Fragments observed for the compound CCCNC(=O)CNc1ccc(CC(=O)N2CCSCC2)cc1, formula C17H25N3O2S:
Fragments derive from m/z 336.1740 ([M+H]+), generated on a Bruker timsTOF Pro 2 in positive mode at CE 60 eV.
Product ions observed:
	89.039  5
	90.047  9
	91.054  23
	104.053  7
	106.065  5
	117.057  8
	118.065  100
	146.060  26
